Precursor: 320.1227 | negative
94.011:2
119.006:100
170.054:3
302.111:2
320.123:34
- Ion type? [M-H]-
- Formula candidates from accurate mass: C16H17F2N3O2 (+3.4 ppm), C8H22ClF2N7S (-4.4 ppm), C12H23ClF3NO3 (-5.9 ppm), C13H24ClN3O2S (+6.9 ppm), C15H19N3O5 (-7.8 ppm); 40 CHNOPSFCl formulas within 10 ppm
- Determine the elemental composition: C16H17F2N3O2
- How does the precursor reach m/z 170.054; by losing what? C9H10O2
- Annotation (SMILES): Cc1cc(C)cc(C(=O)NC2(c3noc(C(F)F)n3)CCC2)c1
- What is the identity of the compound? N-{1-[5-(difluoromethyl)-1,2,4-oxadiazol-3-yl]cyclobutyl}-3,5-dimethylbenzamide
- Which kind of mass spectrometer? Bruker timsTOF Pro 2
- Which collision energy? 20 eV
- Collision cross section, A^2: 179.8
